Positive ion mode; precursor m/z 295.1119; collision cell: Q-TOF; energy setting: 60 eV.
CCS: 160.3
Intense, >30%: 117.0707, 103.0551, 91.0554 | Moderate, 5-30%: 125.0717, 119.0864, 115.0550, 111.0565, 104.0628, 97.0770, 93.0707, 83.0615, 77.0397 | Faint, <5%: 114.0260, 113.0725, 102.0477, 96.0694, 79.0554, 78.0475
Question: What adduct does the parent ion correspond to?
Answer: [M+H]+
Question: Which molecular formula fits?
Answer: C14H18N2O3S
Question: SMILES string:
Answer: Cc1ccc(CCS(=O)(=O)c2ncc(CO)n2C)cc1
